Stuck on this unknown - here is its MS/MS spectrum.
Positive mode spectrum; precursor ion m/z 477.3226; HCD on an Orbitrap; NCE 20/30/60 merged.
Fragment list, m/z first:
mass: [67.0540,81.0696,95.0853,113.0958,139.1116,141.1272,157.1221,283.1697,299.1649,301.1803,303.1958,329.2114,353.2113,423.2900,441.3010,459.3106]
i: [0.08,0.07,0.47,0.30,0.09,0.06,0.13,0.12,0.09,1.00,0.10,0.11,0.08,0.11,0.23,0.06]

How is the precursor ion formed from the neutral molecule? [M+H-H2O]+
What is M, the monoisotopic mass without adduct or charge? 494.3244
Label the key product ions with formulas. 301.1803 C19H25O3+, 113.0958 C7H13O+, 95.0853 C7H11+
Give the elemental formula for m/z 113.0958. C7H13O+
Predicted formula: C28H46O7
Double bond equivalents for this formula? 6
Structure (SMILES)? CC(CC(O)C(C)(O)C1CCC2(O)C3=CC(=O)C4CC(O)C(O)CC4(C)C3CCC12C)C(C)(C)O
Compound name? Makisteron-A
Which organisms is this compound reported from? Taxus cuspidata, Rhaponticum carthamoides, Tinospora hainanensis, Tinospora cordifolia and 9 more
